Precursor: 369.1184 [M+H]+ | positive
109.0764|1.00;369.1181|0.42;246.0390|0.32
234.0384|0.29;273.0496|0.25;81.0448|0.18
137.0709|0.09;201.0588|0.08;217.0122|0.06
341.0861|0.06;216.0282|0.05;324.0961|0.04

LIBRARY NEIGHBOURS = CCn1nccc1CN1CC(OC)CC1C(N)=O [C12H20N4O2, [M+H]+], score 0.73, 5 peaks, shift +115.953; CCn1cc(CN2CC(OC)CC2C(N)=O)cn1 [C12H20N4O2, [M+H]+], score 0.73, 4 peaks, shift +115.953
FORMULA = C19H17FN4OS
SMILES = CCn1ccc(Cc2nc3sc(C)c(-c4ccc(F)cc4)c3c(=O)[nH]2)n1
NAME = 2-[(1-ethyl-1H-pyrazol-3-yl)methyl]-5-(4-fluorophenyl)-6-methyl-3H,4H-thieno[2,3-d]pyrimidin-4-one
INSTRUMENT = Bruker timsTOF Pro 2
COLLISION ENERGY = 40 eV
CCS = 185.4
